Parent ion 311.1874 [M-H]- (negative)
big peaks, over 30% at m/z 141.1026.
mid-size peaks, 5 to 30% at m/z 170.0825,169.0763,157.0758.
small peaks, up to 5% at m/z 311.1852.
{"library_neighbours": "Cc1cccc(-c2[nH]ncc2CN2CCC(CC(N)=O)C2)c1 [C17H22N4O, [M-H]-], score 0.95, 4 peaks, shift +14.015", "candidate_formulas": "C18H32S2 (+0.4 ppm), C10H28N6O3S (+1.0 ppm), C18H24N4O (-1.1 ppm), C15H30F2O2S (+3.9 ppm), C11H29N4O4P (+6.5 ppm); 19 CHNOPSFCl formulas within 10 ppm", "formula": "C18H24N4O", "groups": "amide, tertiary amine, benzene ring, piperidine, pyrazole", "smiles": "Cc1cccc(-c2[nH]ncc2CN2CCCC(CC(N)=O)C2)c1", "instrument": "Bruker timsTOF Pro 2", "collision_energy": "40 eV", "ccs": "175.6"}
